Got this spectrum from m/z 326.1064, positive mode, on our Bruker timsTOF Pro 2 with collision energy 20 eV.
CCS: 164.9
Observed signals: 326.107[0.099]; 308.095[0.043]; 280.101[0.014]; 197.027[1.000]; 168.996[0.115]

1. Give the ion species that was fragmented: [M+H]+
2. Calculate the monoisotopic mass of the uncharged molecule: 325.0984
3. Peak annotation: 308.095 C15H18NO4S+, 197.027 C9H9O3S+, 168.996 C7H5O3S+
4. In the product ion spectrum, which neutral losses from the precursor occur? H2O (water) to 308.095
5. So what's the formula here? C15H19NO5S
6. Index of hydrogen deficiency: 7
7. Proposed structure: CCS(=O)(=O)c1ccccc1C(=O)N1CCCC(C(=O)O)C1
